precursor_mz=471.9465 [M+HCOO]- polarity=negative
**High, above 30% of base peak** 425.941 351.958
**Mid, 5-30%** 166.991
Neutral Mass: 426.9488
Formula: C14H10IN3O3S
Precursor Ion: C15H11IN3O5S-
Fragments: 425.941 C14H9IN3O3S-, 166.991 C6H3N2O2S-
Neutral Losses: CH2O2 (formic acid from the adduct) to 425.941
Groups: amide; thioether; benzene ring; furan
Smiles: O=C(CSc1nnc(-c2ccco2)o1)Nc1ccc(I)cc1
Name: 2-{[5-(2-furyl)-1,3,4-oxadiazol-2-yl]sulfanyl}-N-(4-iodophenyl)acetamide
Instrument: Orbitrap ID-X
Collision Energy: NCE 15%
